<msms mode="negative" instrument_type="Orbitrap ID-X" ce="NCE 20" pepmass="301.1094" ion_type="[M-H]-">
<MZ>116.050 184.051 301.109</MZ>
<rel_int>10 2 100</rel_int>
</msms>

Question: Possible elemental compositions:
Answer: C18H14N4O (-0.3 ppm), C12H21F3O3S (+1.1 ppm), C10H18N6O3S (+1.9 ppm), C12H19ClF4N2 (-2.0 ppm), C13H14F4N4 (+4.0 ppm); 23 CHNOPSFCl formulas within 5 ppm
Question: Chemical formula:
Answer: C18H14N4O
Question: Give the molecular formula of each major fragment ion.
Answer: 116.050 C8H6N-
Question: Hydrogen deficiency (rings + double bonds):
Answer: 14
Question: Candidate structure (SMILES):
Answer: O=C(Nc1cn[nH]c1-c1ccccc1)c1ccc2[nH]ccc2c1
